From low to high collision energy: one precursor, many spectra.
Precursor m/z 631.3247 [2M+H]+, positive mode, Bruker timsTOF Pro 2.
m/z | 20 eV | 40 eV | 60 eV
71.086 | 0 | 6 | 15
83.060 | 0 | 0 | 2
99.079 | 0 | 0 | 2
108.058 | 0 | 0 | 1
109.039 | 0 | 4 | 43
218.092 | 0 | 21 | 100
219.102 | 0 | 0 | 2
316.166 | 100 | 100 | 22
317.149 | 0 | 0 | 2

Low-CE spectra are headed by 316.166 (C17H22N3O3+); high-CE spectra are headed by 218.092 (C11H12N3O2+).
1. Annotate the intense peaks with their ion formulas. 316.166 C17H22N3O3+; 218.092 C11H12N3O2+; 109.039 C5H5N2O+; 71.086 C5H11+
2. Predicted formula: C17H21N3O3
3. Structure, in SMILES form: CCC(CC)C(=O)Oc1ccc(NC(=O)c2cnn(C)c2)cc1
